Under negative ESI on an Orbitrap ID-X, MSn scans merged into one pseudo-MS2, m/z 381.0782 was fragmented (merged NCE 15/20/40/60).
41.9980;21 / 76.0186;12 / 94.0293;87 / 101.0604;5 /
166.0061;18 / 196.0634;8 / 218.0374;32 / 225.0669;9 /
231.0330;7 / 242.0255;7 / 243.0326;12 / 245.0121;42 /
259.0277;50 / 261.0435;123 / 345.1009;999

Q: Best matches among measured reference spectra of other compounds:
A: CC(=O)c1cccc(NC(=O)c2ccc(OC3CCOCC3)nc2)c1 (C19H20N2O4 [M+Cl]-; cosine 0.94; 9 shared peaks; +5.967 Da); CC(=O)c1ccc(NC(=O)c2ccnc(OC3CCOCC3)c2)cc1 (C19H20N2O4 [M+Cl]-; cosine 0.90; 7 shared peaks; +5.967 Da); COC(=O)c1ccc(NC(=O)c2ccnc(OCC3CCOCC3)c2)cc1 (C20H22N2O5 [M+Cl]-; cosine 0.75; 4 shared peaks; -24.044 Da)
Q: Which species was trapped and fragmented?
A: [M+Cl]-
Q: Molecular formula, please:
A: C18H19ClN2O3
Q: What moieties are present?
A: amide, benzene ring, pyridine, aryl chloride
Q: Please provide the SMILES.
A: Cc1ccc(Cl)cc1NC(=O)c1ccc(OC2CCOCC2)nc1
